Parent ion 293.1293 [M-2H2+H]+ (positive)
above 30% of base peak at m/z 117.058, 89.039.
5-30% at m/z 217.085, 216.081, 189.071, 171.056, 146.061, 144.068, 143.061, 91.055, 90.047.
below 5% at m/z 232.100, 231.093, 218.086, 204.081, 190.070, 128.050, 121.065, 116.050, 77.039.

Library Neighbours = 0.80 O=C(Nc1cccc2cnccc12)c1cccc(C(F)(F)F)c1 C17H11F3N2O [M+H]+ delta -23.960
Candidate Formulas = C12H26Cl2N4 (-0.4 ppm), C18H20N2O2 (+2.9 ppm), C12H22F2N2O4 (-4.9 ppm), C10H25ClN6S (-5.6 ppm), C13H18F2N6 (-9.4 ppm); 23 CHNOPSFCl formulas within 10 ppm
Formula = C18H20N2O2
Smiles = Cc1nc(O)ccc1C(=O)N1CCCc2ccccc2CC1
Name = 5-(1,2,3,4,5,6-hexahydro-3-benzazocine-3-carbonyl)-6-methylpyridin-2-ol
Instrument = Bruker timsTOF Pro 2
Collision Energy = 60 eV
Ccs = 178.9
